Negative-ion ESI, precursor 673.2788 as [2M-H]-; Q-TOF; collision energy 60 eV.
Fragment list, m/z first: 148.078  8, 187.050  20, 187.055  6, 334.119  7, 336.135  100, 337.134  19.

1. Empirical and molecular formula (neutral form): C19H19N3O3
2. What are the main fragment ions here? 336.135 C19H18N3O3-, 187.050 C10H7N2O2-, 148.078 C9H10NO-
3. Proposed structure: CN(C)C(=O)c1cccc(C(=O)Nc2ccc3c(c2)NC(=O)CC3)c1
